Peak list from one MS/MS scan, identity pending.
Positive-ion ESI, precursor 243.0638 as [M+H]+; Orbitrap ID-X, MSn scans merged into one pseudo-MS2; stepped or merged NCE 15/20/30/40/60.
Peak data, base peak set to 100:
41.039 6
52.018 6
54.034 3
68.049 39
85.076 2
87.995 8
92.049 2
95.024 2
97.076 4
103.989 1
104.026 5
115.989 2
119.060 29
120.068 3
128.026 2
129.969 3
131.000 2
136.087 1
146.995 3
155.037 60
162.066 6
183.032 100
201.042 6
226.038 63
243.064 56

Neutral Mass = 242.0571
Neutral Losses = H3N (ammonia) to 226.038
Formula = C9H11ClN4O2
Rdbe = 6
Smiles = N=C1CCCN1Cc1nc(O)nc(O)c1Cl
Name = Tipiracil
